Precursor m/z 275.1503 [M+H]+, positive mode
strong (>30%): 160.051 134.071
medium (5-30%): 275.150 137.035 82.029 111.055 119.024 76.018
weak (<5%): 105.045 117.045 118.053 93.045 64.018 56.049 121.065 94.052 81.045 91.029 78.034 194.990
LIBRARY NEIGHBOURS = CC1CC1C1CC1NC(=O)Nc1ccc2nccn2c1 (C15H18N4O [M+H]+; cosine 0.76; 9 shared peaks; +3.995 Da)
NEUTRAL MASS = 274.1430
CANDIDATE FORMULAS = C14H18N4O2 (+0.2 ppm), C14H26OS2 (+1.9 ppm), C11H22ClF3N2 (+2.4 ppm), C11H19FN4O3 (-4.0 ppm); 8 CHNOPSFCl formulas within 5 ppm
FORMULA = C14H18N4O2
FRAGMENTS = 160.051 C8H6N3O+; 134.071 C7H8N3+; 82.029 C4H4NO+
GROUPS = urea; pyridine; imidazole
SMILES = c1(NC(=O)NC2(C)CCCOC2)ccn2ccnc2c1
INSTRUMENT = Orbitrap ID-X, MSn scans merged into one pseudo-MS2
COLLISION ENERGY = stepped or merged NCE 20/30/40/60
